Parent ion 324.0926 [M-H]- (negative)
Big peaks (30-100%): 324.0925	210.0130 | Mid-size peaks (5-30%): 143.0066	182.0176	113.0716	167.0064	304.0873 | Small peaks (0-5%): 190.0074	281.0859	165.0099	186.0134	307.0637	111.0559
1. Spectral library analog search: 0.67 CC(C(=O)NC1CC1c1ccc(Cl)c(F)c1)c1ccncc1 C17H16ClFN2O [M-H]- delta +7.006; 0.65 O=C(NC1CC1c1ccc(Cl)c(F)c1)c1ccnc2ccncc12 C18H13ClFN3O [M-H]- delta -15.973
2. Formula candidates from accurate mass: C16H15N5OS (+0.4 ppm), C15H17ClFN3O2 (+1.7 ppm), C8H19F3N3O5P (-4.8 ppm), C15H20ClN3OS (-5.2 ppm), C10H20ClN5O3S (+7.2 ppm); 55 CHNOPSFCl formulas within 10 ppm
3. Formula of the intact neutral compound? C15H17ClFN3O2
4. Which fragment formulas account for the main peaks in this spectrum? 304.0873 C15H15ClN3O2-, 281.0859 C14H15ClFN2O-, 210.0130 C10H6ClFNO-, 182.0176 C9H6ClFN-, 167.0064 C9H5ClF-, 143.0066 C7H5ClF-, 113.0716 C5H9N2O-
5. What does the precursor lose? FH (hydrogen fluoride) to 304.0873; CHNO (isocyanic acid) to 281.0859
6. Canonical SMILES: CN1CCN(C(=O)NC2CC2c2ccc(Cl)c(F)c2)CC1=O
7. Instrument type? Bruker timsTOF Pro 2
8. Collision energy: 20 eV
9. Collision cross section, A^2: 178.2
